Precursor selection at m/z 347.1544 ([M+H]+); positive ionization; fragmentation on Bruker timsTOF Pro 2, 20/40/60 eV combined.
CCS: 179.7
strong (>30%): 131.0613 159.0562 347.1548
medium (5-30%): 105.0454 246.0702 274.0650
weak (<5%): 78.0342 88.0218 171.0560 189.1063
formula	C17H22N4O2S
smiles	CC(C)N(C)C(=O)C1CSCN1C(=O)Cc1cn2ccccc2n1
